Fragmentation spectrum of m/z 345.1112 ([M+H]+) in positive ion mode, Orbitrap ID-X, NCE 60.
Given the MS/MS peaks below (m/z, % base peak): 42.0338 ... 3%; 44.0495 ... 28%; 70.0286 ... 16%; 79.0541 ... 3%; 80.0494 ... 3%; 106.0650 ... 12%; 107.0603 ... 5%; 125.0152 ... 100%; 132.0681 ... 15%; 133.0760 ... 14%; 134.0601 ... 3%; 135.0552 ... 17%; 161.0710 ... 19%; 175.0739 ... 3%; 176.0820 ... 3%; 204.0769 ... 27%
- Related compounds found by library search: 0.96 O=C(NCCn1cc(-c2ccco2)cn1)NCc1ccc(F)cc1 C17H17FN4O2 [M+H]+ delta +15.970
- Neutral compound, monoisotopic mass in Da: 344.1040
- Which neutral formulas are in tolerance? C17H17ClN4O2 (-0.2 ppm), C13H15F3N6S (+2.4 ppm), C22H16O4 (-2.7 ppm); 45 CHNOPSFCl formulas within 5 ppm
- Suggest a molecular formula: C17H17ClN4O2
- Identify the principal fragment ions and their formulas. 204.0769 C10H10N3O2+; 125.0152 C7H6Cl+; 44.0495 C2H6N+
- What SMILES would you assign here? O=C(NCCn1cc(-c2ccoc2)cn1)NCc1ccc(Cl)cc1
